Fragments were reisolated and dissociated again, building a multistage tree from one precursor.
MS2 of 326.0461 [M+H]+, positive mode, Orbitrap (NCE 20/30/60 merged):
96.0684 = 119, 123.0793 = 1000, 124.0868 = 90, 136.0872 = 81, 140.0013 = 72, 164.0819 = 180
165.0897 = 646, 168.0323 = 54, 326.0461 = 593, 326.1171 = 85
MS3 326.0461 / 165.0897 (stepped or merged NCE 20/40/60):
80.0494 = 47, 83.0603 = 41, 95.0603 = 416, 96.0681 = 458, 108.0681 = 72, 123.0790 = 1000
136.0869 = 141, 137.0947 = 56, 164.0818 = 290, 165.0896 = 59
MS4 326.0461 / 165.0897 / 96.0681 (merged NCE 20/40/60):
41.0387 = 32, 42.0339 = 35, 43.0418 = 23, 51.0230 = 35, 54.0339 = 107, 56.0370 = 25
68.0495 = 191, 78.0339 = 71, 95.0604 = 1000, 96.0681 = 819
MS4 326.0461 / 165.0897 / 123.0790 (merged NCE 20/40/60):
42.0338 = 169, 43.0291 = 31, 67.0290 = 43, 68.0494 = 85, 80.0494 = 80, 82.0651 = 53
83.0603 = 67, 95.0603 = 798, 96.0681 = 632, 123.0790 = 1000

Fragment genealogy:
C14H14Cl2N3O2+, minus C6H3Cl2O gives C8H11N3O+, minus C2H2O gives C6H9N3+
1. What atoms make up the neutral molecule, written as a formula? C14H13Cl2N3O2
2. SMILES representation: Cc1cc(C)nc(NC(=O)COc2ccc(Cl)cc2Cl)n1
